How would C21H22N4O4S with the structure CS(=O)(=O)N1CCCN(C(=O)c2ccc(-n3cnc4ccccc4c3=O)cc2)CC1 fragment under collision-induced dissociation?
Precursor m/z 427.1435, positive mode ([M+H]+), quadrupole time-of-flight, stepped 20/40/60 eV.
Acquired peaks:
strong (>30%): 222.0792 427.1438 [C21H23N4O4S+]
medium (5-30%): 236.0948 249.0667 [C15H9N2O2+] 278.1292 [C17H16N3O+]
weak (<5%): 120.0448 [C7H6NO+] 208.0994 221.0706 [C14H9N2O+] 249.1029 347.1518 [C20H19N4O2+]
